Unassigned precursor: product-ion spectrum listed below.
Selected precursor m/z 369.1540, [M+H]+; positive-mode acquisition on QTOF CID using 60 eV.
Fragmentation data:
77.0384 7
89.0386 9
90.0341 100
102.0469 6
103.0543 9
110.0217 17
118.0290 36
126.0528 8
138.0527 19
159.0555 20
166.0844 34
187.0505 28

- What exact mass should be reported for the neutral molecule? 368.1460
- Ion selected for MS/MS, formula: C17H20F3N4O2+
- Which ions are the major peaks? 166.0844 C7H11F3N+, 118.0290 C7H4NO+, 90.0341 C6H4N+
- What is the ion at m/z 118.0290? C7H4NO+
- m/z 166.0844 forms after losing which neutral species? C10H9N3O2
- Key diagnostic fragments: 77.0384 = phenyl
- Empirical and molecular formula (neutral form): C17H19F3N4O2
- rdbe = 9
- What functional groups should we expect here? amide; tertiary amine; benzene ring; trifluoromethyl
- Identify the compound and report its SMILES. Cc1nnc(-c2ccc(C(=O)N3CCCN(CC(F)(F)F)CC3)cc2)o1
